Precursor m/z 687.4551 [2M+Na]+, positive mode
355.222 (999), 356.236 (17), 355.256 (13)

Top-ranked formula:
C17H28N6O
Determine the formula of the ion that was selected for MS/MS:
C34H56N12NaO2+
Give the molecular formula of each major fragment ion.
355.222 C17H28N6NaO+
Instrument:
Bruker timsTOF Pro 2
Which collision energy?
40 eV
Collision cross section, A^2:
268.2
